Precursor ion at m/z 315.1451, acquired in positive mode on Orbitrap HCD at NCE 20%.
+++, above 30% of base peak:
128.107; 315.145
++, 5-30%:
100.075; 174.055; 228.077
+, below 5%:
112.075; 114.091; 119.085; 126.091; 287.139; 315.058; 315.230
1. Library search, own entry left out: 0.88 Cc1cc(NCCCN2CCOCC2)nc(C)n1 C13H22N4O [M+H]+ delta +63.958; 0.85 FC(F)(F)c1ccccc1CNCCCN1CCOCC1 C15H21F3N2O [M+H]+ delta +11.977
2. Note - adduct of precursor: [M+H]+
3. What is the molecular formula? C16H18N4O3
4. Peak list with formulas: 228.077 C12H10N3O2+; 128.107 C7H14NO+; 126.091 C7H12NO+; 100.075 C5H10NO+
5. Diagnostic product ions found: 100.075 = methylene-morpholinium
6. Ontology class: Coumarins and derivatives
7. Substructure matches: tertiary amine, benzene ring, morpholine
8. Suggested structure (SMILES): O=c1oc2ccccc2c2c1nnn2CCCN1CCOCC1
